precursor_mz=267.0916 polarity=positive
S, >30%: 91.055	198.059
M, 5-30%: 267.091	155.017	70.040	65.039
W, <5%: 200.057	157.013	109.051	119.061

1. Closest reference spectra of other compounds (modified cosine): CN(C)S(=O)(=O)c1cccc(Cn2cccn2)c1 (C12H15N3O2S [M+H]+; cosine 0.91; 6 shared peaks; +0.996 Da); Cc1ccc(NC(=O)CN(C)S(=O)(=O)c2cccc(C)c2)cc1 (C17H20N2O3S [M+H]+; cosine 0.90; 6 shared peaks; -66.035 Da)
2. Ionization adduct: [M+H]+
3. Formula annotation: C11H14N4O2S
4. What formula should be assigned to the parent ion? C11H15N4O2S+
5. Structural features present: sulfonamide, benzene ring
6. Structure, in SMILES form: Cc1ccc(S(=O)(=O)NCCn2cncn2)cc1
7. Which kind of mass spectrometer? Bruker timsTOF Pro 2
8. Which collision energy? stepped 20/40/60 eV
9. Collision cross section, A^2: 159.2
